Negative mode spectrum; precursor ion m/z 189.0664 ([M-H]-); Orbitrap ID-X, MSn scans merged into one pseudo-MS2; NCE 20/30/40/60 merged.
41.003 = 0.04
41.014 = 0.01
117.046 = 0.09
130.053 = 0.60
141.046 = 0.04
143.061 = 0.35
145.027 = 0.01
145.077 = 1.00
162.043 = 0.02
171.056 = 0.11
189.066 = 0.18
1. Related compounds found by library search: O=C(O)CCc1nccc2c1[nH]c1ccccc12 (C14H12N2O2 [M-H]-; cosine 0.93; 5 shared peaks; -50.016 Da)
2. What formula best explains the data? C10H10N2O2
3. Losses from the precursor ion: CO2 (carbon dioxide) to 145.077; CH2O2 (formic acid (or H2O + CO)) to 143.061
4. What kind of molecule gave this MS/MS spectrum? Organoheterocyclic compounds / Benzimidazoles
5. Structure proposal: O=C(O)CCc1nc2ccccc2[nH]1
6. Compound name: Procodazole
